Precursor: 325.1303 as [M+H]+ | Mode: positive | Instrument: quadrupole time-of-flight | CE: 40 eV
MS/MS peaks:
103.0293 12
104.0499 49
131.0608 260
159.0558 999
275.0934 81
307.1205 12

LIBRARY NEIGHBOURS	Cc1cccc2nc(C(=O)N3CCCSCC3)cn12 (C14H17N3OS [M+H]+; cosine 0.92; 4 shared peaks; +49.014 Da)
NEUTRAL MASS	324.1222
FORMULA	C17H16N4O3
SMILES	COC(=O)Nc1ccc(NC(=O)c2cn3c(C)cccc3n2)cc1
